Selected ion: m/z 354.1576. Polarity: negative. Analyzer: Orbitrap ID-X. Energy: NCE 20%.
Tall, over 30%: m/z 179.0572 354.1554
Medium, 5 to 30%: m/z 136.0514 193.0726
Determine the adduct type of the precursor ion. [M-H]-. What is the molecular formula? C18H21N5O3. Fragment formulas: 193.0726 C8H9N4O2-; 179.0572 C7H7N4O2-. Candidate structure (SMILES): CC(C)c1ccc(NC(=O)Cn2cnc3c2c(=O)n(C)c(=O)n3C)cc1. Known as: 7H-Purine-7-acetamide, 1,2,3,6-tetrahydro-1,3-dimethyl-N-[4-(1-methylethyl)phenyl]-2,6-dioxo-.
